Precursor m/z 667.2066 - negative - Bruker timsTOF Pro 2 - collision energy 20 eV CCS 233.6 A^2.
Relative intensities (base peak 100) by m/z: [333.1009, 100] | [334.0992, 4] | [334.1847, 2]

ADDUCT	[2M-H]-
FORMULA	C18H14N4O3
FRAGMENTS	333.1009 C18H13N4O3-
